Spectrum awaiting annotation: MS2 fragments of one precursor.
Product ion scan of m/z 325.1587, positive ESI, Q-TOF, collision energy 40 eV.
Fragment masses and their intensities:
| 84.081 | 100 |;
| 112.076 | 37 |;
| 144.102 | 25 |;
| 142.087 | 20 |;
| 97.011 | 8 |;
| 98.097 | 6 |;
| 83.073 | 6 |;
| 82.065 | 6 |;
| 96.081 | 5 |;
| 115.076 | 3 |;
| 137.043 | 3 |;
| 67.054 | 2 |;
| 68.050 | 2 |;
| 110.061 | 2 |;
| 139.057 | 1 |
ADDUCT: [M+H]+
NEUTRAL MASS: 324.1508
PRECURSOR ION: C16H25N2O3S+
FRAGMENTS: 144.102 C7H14NO2+, 142.087 C7H12NO2+, 112.076 C6H10NO+, 98.097 C6H12N+, 97.011 C5H5S+, 84.081 C5H10N+, 83.073 C5H9N+, 82.065 C5H8N+
FORMULA: C16H24N2O3S
RDBE: 6
GROUPS: ester, methoxy, urea, pyrrolidine, thiophene
SMILES: s1cccc1CC(C)CNC(=O)N1CCC(C)(C(=O)OC)C1
